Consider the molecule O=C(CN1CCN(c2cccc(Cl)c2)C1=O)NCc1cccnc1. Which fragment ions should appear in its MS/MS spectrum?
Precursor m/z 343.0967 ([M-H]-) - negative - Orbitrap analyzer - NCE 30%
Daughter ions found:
>30%: 190.0612. 5-30%: 41.9980 [CNO-]	82.0292 [C4H4NO-]	126.0108	189.0534	190.0974	209.0479 [C10H10ClN2O-]	216.0769 [C11H10N3O2-]	343.0960 [C17H16ClN4O2-]. <5%: 133.0399	160.0874 [C9H10N3-].
